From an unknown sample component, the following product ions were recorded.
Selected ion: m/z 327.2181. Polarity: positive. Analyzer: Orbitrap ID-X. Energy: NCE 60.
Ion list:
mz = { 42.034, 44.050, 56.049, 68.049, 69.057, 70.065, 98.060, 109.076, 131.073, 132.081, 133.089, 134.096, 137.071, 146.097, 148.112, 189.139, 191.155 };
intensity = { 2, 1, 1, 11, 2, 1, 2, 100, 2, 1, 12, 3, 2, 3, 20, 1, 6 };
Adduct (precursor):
[M+H]+
Anyone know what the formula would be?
C19H26N4O
In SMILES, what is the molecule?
Cc1cccc(N2CCN(C(=O)Cc3c(C)n[nH]c3C)CC2)c1C
Compound:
2-(3,5-dimethyl-1H-pyrazol-4-yl)-1-[4-(2,3-dimethylphenyl)piperazin-1-yl]ethan-1-one
